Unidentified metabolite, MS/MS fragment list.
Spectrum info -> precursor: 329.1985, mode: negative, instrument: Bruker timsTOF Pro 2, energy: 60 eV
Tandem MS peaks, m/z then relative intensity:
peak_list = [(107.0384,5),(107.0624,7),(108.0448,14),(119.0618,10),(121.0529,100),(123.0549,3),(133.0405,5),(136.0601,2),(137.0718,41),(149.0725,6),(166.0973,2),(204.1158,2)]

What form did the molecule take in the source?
[M-H]-
Anyone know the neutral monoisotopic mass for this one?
330.2056
What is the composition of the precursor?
C18H25N4O2-
Annotate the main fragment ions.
149.0725 C8H9N2O-, 137.0718 C7H9N2O-, 119.0618 C7H7N2-, 108.0448 C6H6NO-, 107.0624 C6H7N2-
Identify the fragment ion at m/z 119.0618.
C7H7N2-
Neutral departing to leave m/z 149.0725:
C10H16N2O
Composition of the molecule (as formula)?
C18H26N4O2
Q: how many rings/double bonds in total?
8
Which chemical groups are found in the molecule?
phenol, alcohol, tertiary amine, pyridine, pyrrolidine, pyrazole
What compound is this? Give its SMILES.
Cc1ccc(O)c(CN2CC(CO)C(c3cnn(C(C)C)c3)C2)n1
